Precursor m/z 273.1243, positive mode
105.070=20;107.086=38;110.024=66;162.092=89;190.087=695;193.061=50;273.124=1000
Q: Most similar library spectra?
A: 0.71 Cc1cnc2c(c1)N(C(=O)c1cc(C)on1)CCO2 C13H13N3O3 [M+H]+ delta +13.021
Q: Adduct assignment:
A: [M+H]+
Q: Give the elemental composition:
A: C15H16N2O3
Q: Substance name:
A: 4-[(5-methyl-1,2-oxazol-3-yl)methyl]-4-azatricyclo[5.2.2.0,2,6]undec-8-ene-3,5-dione
Q: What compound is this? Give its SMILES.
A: C12C(=O)N(Cc3cc(C)on3)C(=O)C1C1C=CC2CC1
Q: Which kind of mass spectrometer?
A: Bruker timsTOF Pro 2
Q: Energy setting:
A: 20 eV
